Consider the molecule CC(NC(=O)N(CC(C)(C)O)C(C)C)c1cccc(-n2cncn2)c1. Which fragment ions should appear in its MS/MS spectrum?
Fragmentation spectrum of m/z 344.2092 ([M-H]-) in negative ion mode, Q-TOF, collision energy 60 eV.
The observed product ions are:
68.0250 (999, C2H2N3-), 143.0627 (882, C9H7N2-), 186.0671 (196, C10H8N3O-)
CCS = 194.9
